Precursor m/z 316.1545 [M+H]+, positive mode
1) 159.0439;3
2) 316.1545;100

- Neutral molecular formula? C18H21NO4
- Enter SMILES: Cc1cccc2oc(C(=O)N3CC(C)(C)OC4COCC43)cc12
- Instrument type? Orbitrap ID-X
- Collision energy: 20% (normalized)
